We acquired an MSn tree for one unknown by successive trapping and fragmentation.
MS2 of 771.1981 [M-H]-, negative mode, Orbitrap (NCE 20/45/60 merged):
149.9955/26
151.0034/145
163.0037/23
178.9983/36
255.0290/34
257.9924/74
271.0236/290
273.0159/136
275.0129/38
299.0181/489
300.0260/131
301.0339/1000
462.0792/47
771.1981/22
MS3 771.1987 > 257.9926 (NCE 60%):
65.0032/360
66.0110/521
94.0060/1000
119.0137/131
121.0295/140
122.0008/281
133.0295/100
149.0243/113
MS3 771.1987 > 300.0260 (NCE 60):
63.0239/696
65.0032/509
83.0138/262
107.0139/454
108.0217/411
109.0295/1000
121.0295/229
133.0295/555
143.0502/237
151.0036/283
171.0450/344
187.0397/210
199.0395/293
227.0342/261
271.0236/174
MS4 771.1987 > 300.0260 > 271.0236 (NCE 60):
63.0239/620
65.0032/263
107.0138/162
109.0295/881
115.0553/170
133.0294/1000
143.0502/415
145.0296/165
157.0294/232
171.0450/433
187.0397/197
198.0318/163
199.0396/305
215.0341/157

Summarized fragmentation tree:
C33H39O21- -(C18H31O14)-> C15H8O7- -(CHO)-> C14H7O6-
FORMULA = C33H40O21
CLASS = Flavonoid glycosides
SMILES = CC1OC(Oc2c(-c3ccc(O)c(O)c3)oc3cc(OC4OC(CO)C(O)C(O)C4O)cc(O)c3c2=O)C(O)C(O)C1OC1OC(CO)C(O)C(O)C1O
